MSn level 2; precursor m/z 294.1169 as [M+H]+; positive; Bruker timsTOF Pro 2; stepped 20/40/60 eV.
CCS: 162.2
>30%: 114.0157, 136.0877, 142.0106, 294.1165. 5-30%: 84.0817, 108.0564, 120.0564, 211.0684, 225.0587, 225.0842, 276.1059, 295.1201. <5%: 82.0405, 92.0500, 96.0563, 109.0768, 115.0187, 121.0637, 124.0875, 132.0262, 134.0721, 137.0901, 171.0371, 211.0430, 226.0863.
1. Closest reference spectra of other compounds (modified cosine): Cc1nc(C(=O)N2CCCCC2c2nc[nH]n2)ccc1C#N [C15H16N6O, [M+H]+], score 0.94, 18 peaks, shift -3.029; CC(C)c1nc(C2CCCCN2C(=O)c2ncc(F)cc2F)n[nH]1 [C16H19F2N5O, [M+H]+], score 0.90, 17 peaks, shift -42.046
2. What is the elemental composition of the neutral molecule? C13H13F2N5O
3. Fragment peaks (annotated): 225.0842 C11H11F2N2O+, 142.0106 C6H2F2NO+, 114.0157 C5H2F2N+
4. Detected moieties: amide, pyridine, piperidine, aryl fluoride
5. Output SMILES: O=C(c1ncc(F)cc1F)N1CCCCC1c1nc[nH]n1
6. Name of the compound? 3,5-difluoro-2-[2-(1H-1,2,4-triazol-3-yl)piperidine-1-carbonyl]pyridine
